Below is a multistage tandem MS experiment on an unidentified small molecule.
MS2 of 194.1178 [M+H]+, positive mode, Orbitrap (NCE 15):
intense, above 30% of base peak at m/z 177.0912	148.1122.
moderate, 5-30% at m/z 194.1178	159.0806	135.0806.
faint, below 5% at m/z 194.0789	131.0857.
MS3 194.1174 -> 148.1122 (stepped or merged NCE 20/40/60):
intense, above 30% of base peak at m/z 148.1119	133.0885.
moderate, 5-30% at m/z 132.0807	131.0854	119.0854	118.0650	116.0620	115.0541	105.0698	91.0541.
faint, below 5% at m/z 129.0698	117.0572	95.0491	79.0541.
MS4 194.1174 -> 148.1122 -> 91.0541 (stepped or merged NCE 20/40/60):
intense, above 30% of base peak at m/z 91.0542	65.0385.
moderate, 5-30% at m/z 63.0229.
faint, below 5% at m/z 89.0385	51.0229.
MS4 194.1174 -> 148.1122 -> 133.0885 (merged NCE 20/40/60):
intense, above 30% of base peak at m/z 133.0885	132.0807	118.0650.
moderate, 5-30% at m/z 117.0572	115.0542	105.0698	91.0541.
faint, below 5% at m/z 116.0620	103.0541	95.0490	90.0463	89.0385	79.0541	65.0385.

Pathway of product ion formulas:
C11H16NO2+ -(CH2O2)-> C10H14N+ -(C3H7N)-> C7H7+
C11H16NO2+ -(CH2O2)-> C10H14N+ -(CH3)-> C9H11N+
Formula: C11H15NO2
Smiles: c1c(CC(N)C(=O)O)ccc(C)c1C
Name: 2-amino-3-(3,4-dimethylphenyl)propanoic acid
